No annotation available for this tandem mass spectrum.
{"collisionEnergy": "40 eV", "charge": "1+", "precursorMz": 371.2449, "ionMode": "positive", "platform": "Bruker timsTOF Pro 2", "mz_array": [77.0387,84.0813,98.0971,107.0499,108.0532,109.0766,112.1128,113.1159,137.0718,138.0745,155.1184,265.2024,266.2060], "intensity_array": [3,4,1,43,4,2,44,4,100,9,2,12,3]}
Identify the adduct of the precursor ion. [M+H]+
Report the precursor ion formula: C21H31N4O2+
Assigned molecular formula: C21H30N4O2
Which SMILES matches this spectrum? CCc1nn(C)cc1C(=O)N(Cc1ccc(O)cc1)CC1CCCN1CC
